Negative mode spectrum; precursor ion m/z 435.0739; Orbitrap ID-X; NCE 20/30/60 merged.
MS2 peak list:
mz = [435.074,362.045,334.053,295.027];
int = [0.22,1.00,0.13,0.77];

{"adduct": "[M-H]-", "neutral_mass": "436.0826", "formula": "C23H17ClN2O5", "name": "METHYL 2-{[2-(3-CHLOROPHENYL)-6-(FURAN-2-AMIDO)QUINOLIN-4-YL]OXY}ACETATE", "smiles": "COC(=O)COc1cc(-c2cccc(Cl)c2)nc2ccc(NC(=O)c3ccco3)cc12"}
